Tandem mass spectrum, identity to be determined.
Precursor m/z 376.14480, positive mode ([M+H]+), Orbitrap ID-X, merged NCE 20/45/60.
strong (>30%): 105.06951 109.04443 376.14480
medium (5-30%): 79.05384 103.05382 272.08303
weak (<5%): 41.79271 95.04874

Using [M+H]+, the arithmetic 376.14480 - 1.0073 gives 375.1375 Da for M.
A 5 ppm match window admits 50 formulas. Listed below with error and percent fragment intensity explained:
C17H19ClFN7 +0.2 ppm, 97%
C12H16F3N9O2 -1.0 ppm, 99%
C22H18FN3O2 -2.1 ppm, 99%
C13H20F2N7O2P -2.4 ppm, 99%
C14H20ClF2N7O -2.8 ppm, 99%
Tied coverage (C22H18FN3O2 / C12H16F3N9O2). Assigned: C22H18FN3O2 | -2.1 ppm | RDBE 15
The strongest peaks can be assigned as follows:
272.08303 C14H11FN3O2+, loss of C8H8
109.04443 C7H6F+, loss of C15H13N3O2; fluorobenzyl
105.06951 C8H9+, loss of C14H10FN3O2
103.05382 C8H7+, loss of C14H12FN3O2
79.05384 C6H7+, loss of C16H12FN3O2
Portions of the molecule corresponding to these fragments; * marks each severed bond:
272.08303 *n1c(=O)c2ncccc2n(Cc2ccccc2F)c1=O
109.04443 *Cc1ccccc1F
105.06951 *CCc1ccccc1
103.05382 *CCc1ccccc1
Solution: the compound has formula C22H18FN3O2 and SMILES c1(=O)n(CCc2ccccc2)c(=O)c2ncccc2n1Cc1ccccc1F.
